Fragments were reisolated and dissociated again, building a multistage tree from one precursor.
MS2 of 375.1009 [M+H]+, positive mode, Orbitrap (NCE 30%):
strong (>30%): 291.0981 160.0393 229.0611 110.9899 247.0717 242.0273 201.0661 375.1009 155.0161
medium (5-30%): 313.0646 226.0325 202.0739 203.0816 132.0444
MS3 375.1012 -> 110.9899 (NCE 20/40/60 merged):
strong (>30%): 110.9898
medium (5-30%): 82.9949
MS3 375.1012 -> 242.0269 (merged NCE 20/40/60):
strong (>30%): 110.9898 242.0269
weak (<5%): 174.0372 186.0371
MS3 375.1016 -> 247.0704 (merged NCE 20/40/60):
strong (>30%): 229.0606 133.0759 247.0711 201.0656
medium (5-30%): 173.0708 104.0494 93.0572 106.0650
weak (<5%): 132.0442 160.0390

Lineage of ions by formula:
C18H19N2O5S+ -(C13H16N2O4)-> C5H3OS+
C18H19N2O5S+ -(C5H11NO3)-> C13H8NO2S+
C18H19N2O5S+ -(C6H8OS)-> C12H11N2O4+
formula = C18H18N2O5S
smiles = O=C(C1=C(O)C(=O)N(CCOCCO)C1c1ccccn1)c1cccs1
